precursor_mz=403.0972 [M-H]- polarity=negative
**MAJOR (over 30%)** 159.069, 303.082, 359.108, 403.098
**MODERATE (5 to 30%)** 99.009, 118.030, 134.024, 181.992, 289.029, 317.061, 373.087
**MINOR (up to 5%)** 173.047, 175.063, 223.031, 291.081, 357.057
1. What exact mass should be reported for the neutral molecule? 404.1042
2. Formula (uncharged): C19H20N2O6S
3. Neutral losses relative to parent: CO2 (carbon dioxide) to 359.108
4. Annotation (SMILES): c1cc(S(=O)(=O)Nc2cccc(OCC)c2)ccc1N1CC(C(=O)O)CC1=O
5. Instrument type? Bruker timsTOF Pro 2
6. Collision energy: stepped 20/40/60 eV
7. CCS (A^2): 188.0
